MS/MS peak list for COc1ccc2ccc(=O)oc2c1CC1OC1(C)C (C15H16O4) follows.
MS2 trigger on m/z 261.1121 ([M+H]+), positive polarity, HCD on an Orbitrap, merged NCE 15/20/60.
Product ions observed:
30-100%: 189.0543; 131.0488 | 5-30%: 103.0538; 243.1015; 261.1120 | 0-5%: 95.0487; 201.0543; 177.0543; 187.0388; 159.0438; 105.0695
